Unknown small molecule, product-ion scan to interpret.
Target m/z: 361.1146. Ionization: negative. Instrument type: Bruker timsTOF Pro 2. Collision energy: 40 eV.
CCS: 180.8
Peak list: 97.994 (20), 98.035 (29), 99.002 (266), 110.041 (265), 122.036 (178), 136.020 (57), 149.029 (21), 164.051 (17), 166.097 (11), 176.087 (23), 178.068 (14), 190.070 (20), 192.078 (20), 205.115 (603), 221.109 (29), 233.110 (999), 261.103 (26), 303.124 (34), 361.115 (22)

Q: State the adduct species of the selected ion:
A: [M-H]-
Q: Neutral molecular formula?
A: C17H19FN4O2S
Q: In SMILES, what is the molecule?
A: O=C(CN1CCC(C(=O)Nc2ccc(F)cc2)CC1)Nc1nccs1
